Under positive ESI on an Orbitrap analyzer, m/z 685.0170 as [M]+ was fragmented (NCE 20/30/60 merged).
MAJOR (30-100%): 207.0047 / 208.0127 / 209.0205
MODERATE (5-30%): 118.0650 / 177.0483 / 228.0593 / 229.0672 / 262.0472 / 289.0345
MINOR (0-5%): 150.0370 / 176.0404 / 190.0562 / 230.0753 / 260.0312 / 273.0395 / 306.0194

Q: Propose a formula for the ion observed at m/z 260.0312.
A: C12H10N3S2+
Q: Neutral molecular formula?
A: C22H22N8O8PS4+
Q: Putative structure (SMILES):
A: CCON=C(C(=O)NC1C(=O)N2C(C(=O)O)=C(Sc3nc(-c4cc[n+](C)cc4)cs3)CSC12)c1nsc(NP(=O)(O)O)n1
Q: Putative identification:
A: ceftaroline
